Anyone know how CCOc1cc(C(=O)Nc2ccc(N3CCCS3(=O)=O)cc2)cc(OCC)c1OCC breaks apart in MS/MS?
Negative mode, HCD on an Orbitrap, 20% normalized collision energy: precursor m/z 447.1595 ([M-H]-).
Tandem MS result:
Major (>30%)	63.962 [O2S-]
Moderate (5-30%)	381.181 [C22H25N2O4-]	383.197 [C22H27N2O4-]	447.158 [C22H27N2O6S-]
